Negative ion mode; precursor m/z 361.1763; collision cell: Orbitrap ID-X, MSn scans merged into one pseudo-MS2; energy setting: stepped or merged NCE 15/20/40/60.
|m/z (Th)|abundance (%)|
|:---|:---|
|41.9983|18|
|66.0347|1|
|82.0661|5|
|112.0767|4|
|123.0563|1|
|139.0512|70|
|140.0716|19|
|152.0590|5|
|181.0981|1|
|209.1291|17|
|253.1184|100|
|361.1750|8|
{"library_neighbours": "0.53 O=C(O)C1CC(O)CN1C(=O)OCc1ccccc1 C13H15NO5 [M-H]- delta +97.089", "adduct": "[M-H]-", "neutral_mass": "362.1842", "formula": "C19H26N2O5", "fragments": "253.1184 C12H17N2O4-, 140.0716 C7H10NO2-, 139.0512 C6H7N2O2-", "groups": "carboxylic acid; amide; carbamate; benzene ring; pyrrolidine", "name": "Prolylleucine", "smiles": "O(Cc1ccccc1)C(=O)N1CCCC1C(=O)NC(CC(C)C)C(=O)O"}
